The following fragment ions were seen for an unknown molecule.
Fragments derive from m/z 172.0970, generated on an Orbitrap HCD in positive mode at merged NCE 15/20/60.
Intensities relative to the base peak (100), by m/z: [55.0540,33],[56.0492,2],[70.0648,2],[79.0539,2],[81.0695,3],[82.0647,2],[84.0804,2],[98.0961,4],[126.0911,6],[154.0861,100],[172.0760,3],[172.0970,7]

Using [M+H]+, the arithmetic 172.0970 - 1.0073 gives 171.0897 Da for M.
Within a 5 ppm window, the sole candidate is C8H13NO3 (error +1.1 ppm, RDBE 3).
Sub-formulas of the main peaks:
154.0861 C8H12NO2+, loss of water (H2O)
126.0911 C7H12NO+, loss of formic acid (or H2O + CO) (CH2O2)
98.0961 C6H12N+, loss of C2H2O3
81.0695 C6H9+, loss of C2H5NO3
55.0540 C4H7+, loss of C4H7NO3
Thus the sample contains 2-(2-oxoazepan-3-yl)acetic acid (C8H13NO3), drawn as C1CCCNC(=O)C1CC(=O)O.
